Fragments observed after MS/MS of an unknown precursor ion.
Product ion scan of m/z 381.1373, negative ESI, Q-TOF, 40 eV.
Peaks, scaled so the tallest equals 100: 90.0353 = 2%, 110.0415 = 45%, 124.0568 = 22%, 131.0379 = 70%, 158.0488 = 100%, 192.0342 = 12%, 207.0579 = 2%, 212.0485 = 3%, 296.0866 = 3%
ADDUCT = [M-H]-
FORMULA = C20H19FN4O3
NAME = N-(3-fluorophenyl)-2-[1-(4-methoxy-1-phenyl-1H-pyrazol-3-yl)-N-methylformamido]acetamide
SMILES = COc1cn(-c2ccccc2)nc1C(=O)N(C)CC(=O)Nc1cccc(F)c1
